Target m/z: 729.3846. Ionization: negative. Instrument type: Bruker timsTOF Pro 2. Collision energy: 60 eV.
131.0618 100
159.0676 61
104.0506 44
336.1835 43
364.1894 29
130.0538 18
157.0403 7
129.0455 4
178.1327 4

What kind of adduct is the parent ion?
[2M-H]-
Suggest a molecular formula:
C19H23N7O
Main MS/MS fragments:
364.1894 C19H22N7O-; 159.0676 C8H7N4-; 131.0618 C8H7N2-; 130.0538 C8H6N2-; 104.0506 C7H6N-
Give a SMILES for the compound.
Cn1nc(C2CCCCC2)cc1NC(=O)Cc1ccc(-n2cnnn2)cc1
Identify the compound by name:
N-(3-cyclohexyl-1-methyl-1H-pyrazol-5-yl)-2-[4-(1H-1,2,3,4-tetrazol-1-yl)phenyl]acetamide
